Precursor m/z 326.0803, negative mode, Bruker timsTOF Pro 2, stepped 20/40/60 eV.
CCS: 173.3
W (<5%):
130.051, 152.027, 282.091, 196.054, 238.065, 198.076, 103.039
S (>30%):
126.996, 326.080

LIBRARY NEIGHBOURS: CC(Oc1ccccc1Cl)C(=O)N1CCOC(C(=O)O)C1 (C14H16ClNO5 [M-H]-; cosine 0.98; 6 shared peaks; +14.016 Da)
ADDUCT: [M-H]-
NEUTRAL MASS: 327.0874
CANDIDATE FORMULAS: C15H18ClNO5 (+0.7 ppm), C9H18F5N3S2 (+4.1 ppm), C8H12F3N7O4 (-8.3 ppm); 69 CHNOPSFCl formulas within 10 ppm
FORMULA: C15H18ClNO5
FRAGMENTS: 152.027 C8H7ClN-, 130.051 C5H8NO3-, 126.996 C6H4ClO-
SMILES: CCC(Oc1ccccc1Cl)C(=O)N1CCOC(C(=O)O)C1
